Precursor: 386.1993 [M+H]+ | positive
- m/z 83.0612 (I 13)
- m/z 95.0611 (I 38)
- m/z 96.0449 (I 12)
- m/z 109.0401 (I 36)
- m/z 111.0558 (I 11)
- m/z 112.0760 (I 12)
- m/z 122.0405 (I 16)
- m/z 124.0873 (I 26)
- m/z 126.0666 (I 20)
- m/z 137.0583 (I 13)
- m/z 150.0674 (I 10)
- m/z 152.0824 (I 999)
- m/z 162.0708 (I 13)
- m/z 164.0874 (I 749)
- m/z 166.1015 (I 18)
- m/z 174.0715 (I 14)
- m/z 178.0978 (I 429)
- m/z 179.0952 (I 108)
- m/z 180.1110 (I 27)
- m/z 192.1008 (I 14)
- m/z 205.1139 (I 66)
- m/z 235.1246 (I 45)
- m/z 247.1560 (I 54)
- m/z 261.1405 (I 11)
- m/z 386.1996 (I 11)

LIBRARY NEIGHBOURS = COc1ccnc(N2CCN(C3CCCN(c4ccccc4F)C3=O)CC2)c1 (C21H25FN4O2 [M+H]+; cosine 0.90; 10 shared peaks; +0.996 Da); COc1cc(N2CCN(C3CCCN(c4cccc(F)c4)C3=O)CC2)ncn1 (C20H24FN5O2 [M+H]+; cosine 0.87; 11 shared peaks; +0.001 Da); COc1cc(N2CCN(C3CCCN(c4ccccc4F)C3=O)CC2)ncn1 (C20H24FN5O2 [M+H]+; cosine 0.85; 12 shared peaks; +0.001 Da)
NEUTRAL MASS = 385.1914
FORMULA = C20H24FN5O2
PRECURSOR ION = C20H25FN5O2+
FRAGMENTS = 178.0978 C9H12N3O+; 164.0874 C10H11FN+; 152.0824 C7H10N3O+
SMILES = COc1ccnc(N2CCN(C3CCCN(c4cccc(F)c4)C3=O)CC2)n1
INSTRUMENT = Bruker timsTOF Pro 2
COLLISION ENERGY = 40 eV
CCS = 196.6
